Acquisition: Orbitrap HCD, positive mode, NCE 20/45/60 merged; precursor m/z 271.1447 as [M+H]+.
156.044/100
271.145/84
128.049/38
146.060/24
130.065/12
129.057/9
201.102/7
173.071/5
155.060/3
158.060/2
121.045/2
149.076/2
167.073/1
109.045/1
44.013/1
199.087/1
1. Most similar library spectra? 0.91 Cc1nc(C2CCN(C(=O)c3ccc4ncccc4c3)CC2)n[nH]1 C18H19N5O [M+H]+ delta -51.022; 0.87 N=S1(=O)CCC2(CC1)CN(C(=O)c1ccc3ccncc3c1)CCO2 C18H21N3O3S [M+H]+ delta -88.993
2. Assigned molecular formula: C16H18N2O2
3. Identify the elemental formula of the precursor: C16H19N2O2+
4. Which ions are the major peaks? 156.044 C10H6NO+, 130.065 C9H8N+, 128.049 C9H6N+
5. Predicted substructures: amide; benzene ring; pyridine
6. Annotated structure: CCN(C(=O)c1ccc2cccnc2c1)C1CCOC1
